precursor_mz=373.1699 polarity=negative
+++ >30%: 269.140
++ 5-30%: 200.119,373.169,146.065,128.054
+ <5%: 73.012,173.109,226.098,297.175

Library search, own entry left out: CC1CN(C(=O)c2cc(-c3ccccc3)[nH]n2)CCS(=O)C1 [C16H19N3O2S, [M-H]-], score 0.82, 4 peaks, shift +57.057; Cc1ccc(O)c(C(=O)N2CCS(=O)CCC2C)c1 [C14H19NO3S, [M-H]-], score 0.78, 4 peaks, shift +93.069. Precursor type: [M-H]-. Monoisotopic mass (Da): 374.1776. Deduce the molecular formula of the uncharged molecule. C19H26N4O2S. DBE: 9. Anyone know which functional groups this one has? urea; benzene ring; pyrazole. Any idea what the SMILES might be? CC1CN(C(=O)Nc2cnn(-c3ccccc3)c2C(C)C)CCS(=O)C1. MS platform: Bruker timsTOF Pro 2. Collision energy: 20 eV. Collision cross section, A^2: 205.6.
